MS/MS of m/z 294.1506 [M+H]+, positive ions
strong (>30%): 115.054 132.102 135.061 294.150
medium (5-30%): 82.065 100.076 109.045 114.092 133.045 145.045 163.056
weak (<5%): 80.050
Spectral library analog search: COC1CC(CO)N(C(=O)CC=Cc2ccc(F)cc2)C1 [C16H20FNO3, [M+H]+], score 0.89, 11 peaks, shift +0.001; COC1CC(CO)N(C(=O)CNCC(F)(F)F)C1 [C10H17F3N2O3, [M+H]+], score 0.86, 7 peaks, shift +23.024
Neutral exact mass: 293.1427
Top-ranked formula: C16H20FNO3
Molecular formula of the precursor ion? C16H21FNO3+
Q: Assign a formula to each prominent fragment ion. 135.061 C9H8F+, 133.045 C9H6F+, 132.102 C6H14NO2+, 115.054 C9H7+, 114.092 C6H12NO+, 109.045 C7H6F+, 100.076 C5H10NO+, 82.065 C5H8N+
Do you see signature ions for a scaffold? 109.045 = fluorobenzyl
DBE: 7
What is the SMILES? O(C)C1CC(CO)N(C(=O)CC=Cc2ccccc2F)C1
Name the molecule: 4-(2-fluorophenyl)-1-[(2S,4R)-2-(hydroxymethyl)-4-methoxypyrrolidin-1-yl]but-3-en-1-one
Instrument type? Bruker timsTOF Pro 2
Energy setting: 20/40/60 eV combined
Collision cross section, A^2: 169.7
